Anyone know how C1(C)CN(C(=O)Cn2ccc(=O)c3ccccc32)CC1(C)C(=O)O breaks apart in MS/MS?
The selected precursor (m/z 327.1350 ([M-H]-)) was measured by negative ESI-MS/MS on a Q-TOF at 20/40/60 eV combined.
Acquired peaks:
       m/z  abundance
  102.0344       0.06
  128.0510       0.06
  142.0875       0.30
  144.0455       0.16
  157.0532       0.09
  158.0609       0.68
  184.0402       0.12
  283.1448       0.64
  297.1246       0.07
  327.1348       1.00
Ion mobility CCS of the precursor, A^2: 189.6
